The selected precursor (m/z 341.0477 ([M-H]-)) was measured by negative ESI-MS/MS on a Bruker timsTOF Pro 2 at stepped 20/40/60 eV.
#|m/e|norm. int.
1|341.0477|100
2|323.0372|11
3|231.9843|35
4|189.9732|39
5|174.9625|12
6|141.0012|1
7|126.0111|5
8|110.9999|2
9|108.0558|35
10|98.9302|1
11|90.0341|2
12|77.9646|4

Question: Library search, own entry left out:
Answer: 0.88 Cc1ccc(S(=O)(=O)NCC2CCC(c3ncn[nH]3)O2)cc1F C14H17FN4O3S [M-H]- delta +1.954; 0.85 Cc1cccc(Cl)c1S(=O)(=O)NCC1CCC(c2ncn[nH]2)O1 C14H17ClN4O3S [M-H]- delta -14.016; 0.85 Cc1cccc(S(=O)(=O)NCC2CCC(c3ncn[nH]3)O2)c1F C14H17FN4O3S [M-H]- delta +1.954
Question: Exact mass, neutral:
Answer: 342.0553
Question: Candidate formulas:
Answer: C13H15ClN4O3S (-1.1 ppm), C18H14O5S (-3.6 ppm), C12H20FO4PS2 (+7.3 ppm); 122 CHNOPSFCl formulas within 10 ppm
Question: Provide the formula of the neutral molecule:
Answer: C13H15ClN4O3S
Question: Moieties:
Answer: sulfonamide, benzene ring, aryl chloride
Question: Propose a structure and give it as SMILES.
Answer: O=S(=O)(NCC1CCC(c2ncn[nH]2)O1)c1ccccc1Cl
